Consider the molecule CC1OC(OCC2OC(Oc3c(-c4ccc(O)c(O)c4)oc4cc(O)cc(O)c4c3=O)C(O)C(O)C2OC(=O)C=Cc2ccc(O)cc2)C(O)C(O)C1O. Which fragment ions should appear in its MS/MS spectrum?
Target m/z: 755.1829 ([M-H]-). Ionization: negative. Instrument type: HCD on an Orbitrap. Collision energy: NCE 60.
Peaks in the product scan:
strong (>30%): 255.0287 [C14H7O5-] 271.0234 [C14H7O6-] 300.0257 [C15H8O7-]
medium (5-30%): 151.0036 [C7H3O4-] 178.9984 227.0343 [C13H7O4-] 243.0289 [C13H7O5-]
weak (<5%): 107.0139 [C6H3O2-] 226.0271 [C13H6O4-] 254.0208 [C14H6O5-] 283.1692 299.0184 [C15H7O7-]
